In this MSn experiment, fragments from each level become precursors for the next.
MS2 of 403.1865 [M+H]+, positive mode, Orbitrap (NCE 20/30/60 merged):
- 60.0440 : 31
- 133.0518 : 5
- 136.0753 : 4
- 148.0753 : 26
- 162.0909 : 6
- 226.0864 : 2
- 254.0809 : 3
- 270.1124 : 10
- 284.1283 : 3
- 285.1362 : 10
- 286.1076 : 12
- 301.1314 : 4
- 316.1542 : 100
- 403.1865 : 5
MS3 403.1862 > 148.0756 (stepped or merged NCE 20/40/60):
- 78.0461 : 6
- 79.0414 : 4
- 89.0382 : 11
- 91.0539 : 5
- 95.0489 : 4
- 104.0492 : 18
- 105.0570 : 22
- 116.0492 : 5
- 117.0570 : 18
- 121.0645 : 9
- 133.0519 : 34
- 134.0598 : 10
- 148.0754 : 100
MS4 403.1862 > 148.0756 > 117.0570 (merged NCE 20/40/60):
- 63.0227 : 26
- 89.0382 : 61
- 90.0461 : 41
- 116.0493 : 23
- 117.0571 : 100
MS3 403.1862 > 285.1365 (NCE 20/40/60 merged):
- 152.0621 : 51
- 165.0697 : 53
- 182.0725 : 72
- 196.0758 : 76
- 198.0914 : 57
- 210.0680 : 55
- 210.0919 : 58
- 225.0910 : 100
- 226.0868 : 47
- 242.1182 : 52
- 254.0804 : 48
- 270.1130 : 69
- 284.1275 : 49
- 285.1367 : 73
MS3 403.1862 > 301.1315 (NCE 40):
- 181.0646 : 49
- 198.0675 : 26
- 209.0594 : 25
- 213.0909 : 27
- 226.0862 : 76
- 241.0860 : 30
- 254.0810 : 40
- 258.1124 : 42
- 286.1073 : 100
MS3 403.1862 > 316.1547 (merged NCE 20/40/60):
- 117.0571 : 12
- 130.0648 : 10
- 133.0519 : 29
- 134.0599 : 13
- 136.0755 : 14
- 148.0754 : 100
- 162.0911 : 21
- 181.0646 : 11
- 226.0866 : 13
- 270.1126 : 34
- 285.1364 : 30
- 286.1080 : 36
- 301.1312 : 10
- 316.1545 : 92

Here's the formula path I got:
C21H27N2O6+ -(C12H17NO5)-> C9H10NO+ -(CH3O)-> C8H7N+
C21H27N2O6+ -(C4H8NO3)-> C17H19NO3+
C21H27N2O6+ -(C3H5NO2)-> C18H22NO4+
formula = C21H26N2O6
smiles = COc1ccc(C=Cc2cc(OC)c(OC)c(OC)c2)cc1NC(=O)C(N)CO
name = Ombrabulin
